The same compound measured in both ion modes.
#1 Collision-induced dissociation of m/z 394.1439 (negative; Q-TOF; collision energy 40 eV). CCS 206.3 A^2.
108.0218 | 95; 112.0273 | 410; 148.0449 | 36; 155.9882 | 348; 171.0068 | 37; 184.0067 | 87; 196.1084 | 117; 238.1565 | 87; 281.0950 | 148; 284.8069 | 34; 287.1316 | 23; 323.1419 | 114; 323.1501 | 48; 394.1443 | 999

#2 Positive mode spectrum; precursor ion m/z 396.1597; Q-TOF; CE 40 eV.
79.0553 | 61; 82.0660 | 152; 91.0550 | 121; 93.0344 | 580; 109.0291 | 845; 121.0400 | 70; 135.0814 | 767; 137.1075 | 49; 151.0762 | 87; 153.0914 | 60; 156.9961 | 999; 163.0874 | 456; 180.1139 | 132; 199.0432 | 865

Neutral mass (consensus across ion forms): 395.1512 from 394.1439 as [M-H]-, 395.1524 from 396.1597 as [M+H]+
{"formula": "C18H25N3O5S", "fragments": "from the [M+H]+ precursor, 199.0432 C9H11O3S+, 156.9961 C6H5O3S+, 135.0814 C9H11O+, 109.0291 C6H5O2+, 93.0344 C6H5O+", "smiles": "CCCOc1ccc(S(=O)(=O)N2CCC(C3(C)NC(=O)NC3=O)CC2)cc1"}
